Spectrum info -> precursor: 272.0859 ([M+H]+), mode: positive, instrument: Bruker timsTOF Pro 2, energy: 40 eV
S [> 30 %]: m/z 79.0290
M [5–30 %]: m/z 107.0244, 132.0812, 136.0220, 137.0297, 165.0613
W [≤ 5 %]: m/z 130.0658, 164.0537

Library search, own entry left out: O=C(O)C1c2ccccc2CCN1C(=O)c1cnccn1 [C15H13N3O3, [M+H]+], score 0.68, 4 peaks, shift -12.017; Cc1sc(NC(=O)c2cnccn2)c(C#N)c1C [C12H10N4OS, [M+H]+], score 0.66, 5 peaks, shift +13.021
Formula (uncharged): C14H13N3OS
Key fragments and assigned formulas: 137.0297 C7H7NS+, 136.0220 C7H6NS+, 79.0290 C4H3N2+
Rings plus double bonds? 10
Structure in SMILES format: O=C(c1cnccn1)N1CCCSc2ccccc21
